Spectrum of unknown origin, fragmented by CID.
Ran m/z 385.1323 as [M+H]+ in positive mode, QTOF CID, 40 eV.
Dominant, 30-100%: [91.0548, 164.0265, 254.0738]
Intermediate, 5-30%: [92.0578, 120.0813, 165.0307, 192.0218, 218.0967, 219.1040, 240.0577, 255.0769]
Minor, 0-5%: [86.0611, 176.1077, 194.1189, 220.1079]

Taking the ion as [M+H]+, the neutral mass is 385.1323 - 1.0073 = 384.1250 Da.
Mass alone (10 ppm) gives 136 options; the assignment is C21H21ClN2O3, error +2.5 ppm, RDBE 12.
What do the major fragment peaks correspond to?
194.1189 C11H16NO2+, loss of C10H6ClNO
192.0218 C10H7ClNO+, loss of C11H15NO2
176.1077 C11H14NO+, loss of C10H8ClNO2
164.0265 C9H7ClN+, loss of C12H15NO3
120.0813 C8H10N+, loss of C13H12ClNO3
91.0548 C7H7+, loss of C14H15ClN2O3; benzyl/tropylium
86.0611 C4H8NO+, loss of C17H14ClNO2
The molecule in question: 3-[N-benzyl-2-(6-chloro-1H-indol-3-yl)acetamido]-2-methylpropanoic acid (C21H21ClN2O3), SMILES c1cc2c(CC(=O)N(Cc3ccccc3)CC(C)C(=O)O)c[nH]c2cc1Cl.
